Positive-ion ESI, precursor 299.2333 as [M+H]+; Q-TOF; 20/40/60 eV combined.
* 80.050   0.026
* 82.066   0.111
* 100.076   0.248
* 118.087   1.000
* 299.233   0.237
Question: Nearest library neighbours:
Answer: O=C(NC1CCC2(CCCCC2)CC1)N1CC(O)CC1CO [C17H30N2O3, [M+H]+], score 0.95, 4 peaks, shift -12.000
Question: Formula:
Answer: C16H30N2O3
Question: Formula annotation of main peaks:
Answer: 118.087 C5H12NO2+, 100.076 C5H10NO+, 82.066 C5H8N+
Question: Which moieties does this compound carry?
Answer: alcohol; urea; pyrrolidine
Question: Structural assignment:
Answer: CC(C)C1CCCC(NC(=O)N2CC(O)CC2CO)CC1
Question: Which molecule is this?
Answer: (2S,4S)-4-hydroxy-2-(hydroxymethyl)-N-[4-(propan-2-yl)cycloheptyl]pyrrolidine-1-carboxamide
